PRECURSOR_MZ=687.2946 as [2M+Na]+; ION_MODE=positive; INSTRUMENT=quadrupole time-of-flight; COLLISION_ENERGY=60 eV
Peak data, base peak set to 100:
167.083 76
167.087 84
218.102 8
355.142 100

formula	C21H20N2O2
smiles	Cc1ccc(NC(=O)COC(c2ccccc2)c2ccccc2)nc1
